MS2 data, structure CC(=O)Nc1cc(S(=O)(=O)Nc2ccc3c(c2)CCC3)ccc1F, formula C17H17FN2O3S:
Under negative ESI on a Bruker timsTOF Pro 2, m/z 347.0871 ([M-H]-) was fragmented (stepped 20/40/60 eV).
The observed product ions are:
m/e  Intensity  Ion
91.019  41
109.033  22
130.066  69  C9H8N-
131.038  761  C8H5NO-
131.074  63  C9H9N-
132.082  358  C9H10N-
151.043  38
194.999  217  C8H5NO3S-
263.119  75
327.082  878  C17H15N2O3S-
347.087  999  C17H16FN2O3S-
